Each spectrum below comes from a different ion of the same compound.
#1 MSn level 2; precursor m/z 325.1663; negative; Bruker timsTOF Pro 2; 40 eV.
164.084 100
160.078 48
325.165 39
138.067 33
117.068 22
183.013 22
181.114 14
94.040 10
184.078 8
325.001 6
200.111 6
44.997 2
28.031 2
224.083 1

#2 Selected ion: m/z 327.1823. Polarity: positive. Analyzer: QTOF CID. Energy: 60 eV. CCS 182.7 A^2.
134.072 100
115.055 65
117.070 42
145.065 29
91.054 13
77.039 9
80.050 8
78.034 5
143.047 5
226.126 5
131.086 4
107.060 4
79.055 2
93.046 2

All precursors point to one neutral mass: 326.1736 from 325.1663 as [M-H]-, 326.1750 from 327.1823 as [M+H]+.
Question: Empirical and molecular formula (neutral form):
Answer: C18H22N4O2
Question: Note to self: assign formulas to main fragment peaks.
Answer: from the [M-H]- precursor, 184.078 C12H10NO-, 164.084 C8H10N3O-, 160.078 C10H10NO-, 138.067 C6H8N3O-, 94.040 C4H4N3-
Question: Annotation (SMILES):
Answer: COCc1nc2n(n1)CC(NC(=O)c1cccc3c1CCC3)CC2
